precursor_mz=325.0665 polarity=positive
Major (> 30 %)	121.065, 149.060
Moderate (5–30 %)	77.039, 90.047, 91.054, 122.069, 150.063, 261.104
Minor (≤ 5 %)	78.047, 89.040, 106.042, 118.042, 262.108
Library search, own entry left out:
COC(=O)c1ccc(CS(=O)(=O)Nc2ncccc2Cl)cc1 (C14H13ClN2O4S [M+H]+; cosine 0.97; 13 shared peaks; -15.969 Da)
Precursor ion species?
[M+H]+
Suggest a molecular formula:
C14H13FN2O4S
For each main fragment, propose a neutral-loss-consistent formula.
118.042 C8H6O+, 91.054 C7H7+, 90.047 C7H6+, 77.039 C6H5+
Structure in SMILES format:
COC(=O)c1ccc(CS(=O)(=O)Nc2ncccc2F)cc1
Instrument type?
Bruker timsTOF Pro 2
Which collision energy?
20/40/60 eV combined
